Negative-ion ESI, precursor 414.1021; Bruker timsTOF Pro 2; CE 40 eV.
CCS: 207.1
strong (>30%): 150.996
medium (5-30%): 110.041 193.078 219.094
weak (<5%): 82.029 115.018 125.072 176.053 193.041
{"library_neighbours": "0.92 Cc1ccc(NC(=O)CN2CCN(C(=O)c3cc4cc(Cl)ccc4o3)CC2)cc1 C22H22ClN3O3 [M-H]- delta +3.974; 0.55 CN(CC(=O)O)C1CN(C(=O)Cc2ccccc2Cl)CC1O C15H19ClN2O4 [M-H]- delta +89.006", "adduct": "[M-H]-", "formula": "C21H19ClFN3O3", "rdbe": "13", "groups": "amide; tertiary amine; benzene ring; piperazine; furan; aryl fluoride; aryl chloride", "smiles": "O=C(CN1CCN(C(=O)c2cc3cc(Cl)ccc3o2)CC1)Nc1cccc(F)c1"}
